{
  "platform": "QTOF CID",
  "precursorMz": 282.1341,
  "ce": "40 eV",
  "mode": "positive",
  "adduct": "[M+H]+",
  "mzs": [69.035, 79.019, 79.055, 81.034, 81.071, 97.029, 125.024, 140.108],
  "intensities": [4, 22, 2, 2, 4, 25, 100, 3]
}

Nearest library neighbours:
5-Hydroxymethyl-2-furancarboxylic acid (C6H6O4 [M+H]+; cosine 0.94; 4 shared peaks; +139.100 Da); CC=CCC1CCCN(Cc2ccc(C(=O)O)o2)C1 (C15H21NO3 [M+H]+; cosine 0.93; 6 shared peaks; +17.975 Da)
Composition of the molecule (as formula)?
C14H19NO5
Top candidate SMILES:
CN(Cc1ccc(C(=O)O)o1)C(=O)C1CCOC1CC
